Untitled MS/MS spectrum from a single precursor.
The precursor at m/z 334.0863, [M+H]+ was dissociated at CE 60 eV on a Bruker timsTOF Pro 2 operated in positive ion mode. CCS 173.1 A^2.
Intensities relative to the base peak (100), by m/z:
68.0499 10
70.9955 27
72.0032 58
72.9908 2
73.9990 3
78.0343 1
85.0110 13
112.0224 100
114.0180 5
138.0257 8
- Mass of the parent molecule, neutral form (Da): 333.0783
- Formula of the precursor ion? C15H16N3O4S+
- For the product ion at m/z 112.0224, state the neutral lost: C10H10N2O4
- What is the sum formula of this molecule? C15H15N3O4S
- Structural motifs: ester, furan, thiazole, pyrimidine
- What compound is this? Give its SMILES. CCOC(=O)c1c(C)oc2ncn(Cc3nc(C)cs3)c(=O)c12
